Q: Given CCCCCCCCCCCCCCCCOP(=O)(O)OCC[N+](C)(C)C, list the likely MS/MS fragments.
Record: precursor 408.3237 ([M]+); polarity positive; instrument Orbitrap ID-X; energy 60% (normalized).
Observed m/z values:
peak, mz, Relative
1, 45.0333, 7
2, 56.0492, 5
3, 57.0696, 3
4, 60.0805, 22
5, 71.0726, 24
6, 86.0961, 100
7, 98.9839, 25
8, 104.1067, 4
9, 124.9996, 89
10, 184.0735, 12
